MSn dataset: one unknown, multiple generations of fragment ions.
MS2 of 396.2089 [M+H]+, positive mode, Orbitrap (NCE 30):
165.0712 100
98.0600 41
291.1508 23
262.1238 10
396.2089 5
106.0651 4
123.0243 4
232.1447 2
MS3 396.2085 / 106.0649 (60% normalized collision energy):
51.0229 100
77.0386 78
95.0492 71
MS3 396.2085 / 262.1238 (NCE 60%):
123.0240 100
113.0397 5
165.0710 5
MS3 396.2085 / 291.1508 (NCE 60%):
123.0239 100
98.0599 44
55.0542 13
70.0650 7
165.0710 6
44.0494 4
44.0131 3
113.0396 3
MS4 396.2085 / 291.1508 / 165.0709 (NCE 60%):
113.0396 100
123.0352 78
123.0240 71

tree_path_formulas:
C23H27FN3O2+, minus C16H19FN2O2 gives C7H8N+
C23H27FN3O2+, minus C8H10N2 gives C15H17FNO2+
C23H27FN3O2+, minus C7H7N gives C16H20FN2O2+, minus C6H10N2O gives C10H10FO+
{"formula": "C23H26FN3O2", "class": "Organic oxygen compounds > Organooxygen compounds > Carbonyl compounds", "smiles": "O=C(CCCN1CCC2(CC1)C(=O)NCN2c1ccccc1)c1ccc(F)cc1", "name": "spiperone"}
